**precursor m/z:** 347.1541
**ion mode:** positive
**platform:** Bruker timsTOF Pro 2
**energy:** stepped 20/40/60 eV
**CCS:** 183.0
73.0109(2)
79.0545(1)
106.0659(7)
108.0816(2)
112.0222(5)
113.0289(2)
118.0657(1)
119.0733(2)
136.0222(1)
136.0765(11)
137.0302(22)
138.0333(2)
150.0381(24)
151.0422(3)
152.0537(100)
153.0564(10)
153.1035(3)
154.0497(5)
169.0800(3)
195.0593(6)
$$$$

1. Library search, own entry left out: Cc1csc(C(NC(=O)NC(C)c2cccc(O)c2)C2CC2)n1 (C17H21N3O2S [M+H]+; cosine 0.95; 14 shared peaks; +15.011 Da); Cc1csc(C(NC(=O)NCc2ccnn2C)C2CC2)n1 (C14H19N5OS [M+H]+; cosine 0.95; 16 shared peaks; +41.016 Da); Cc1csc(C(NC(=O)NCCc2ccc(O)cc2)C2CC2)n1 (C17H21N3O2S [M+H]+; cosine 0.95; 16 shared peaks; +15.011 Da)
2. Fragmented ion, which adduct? [M+H]+
3. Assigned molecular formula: C17H22N4O2S
4. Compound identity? 3-[cyclopropyl(5-methyl-1,3-thiazol-2-yl)methyl]-1-[(2-methoxy-6-methylpyridin-3-yl)methyl]urea
5. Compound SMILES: COc1nc(C)ccc1CNC(=O)NC(c1ncc(C)s1)C1CC1
